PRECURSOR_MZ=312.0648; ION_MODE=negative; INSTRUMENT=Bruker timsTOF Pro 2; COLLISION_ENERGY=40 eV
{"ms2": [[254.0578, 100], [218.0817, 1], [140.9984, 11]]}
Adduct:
[M-H]-
Possible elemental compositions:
C13H16FN3OS2 (+0.6 ppm), C14H16ClNO5 (+1.2 ppm), C15H20ClNS2 (-1.6 ppm), C13H11N7OS (-8.0 ppm); 62 CHNOPSFCl formulas within 10 ppm
What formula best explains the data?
C14H16ClNO5
Elemental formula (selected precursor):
C14H15ClNO5-
Structural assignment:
O=C(O)COc1ccc(NC(=O)CC2CCOC2)cc1Cl
